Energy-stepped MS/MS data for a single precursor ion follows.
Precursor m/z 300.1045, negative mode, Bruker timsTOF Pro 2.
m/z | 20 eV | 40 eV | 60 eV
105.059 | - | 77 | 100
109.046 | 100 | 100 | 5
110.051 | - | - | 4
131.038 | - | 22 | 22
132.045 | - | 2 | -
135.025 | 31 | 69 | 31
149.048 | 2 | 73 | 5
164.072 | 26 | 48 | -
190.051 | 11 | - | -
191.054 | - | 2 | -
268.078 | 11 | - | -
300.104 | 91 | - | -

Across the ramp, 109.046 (C7H6F-) is the base peak at the low end and 105.059 (C7H7N-) at the high end.
Which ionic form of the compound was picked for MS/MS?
[M-H]-
Which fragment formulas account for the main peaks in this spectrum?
268.078 C16H11FNO2-; 190.051 C10H8NO3-; 164.072 C9H10NO2-; 149.048 C8H7NO2-; 135.025 C8H4FO-; 109.046 C7H6F-; 105.059 C7H7N-
Formula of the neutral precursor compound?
C17H16FNO3
2D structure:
COC(=O)c1ccc(C)c(NC(=O)Cc2ccc(F)cc2)c1
Identify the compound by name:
methyl 3-[2-(4-fluorophenyl)acetamido]-4-methylbenzoate
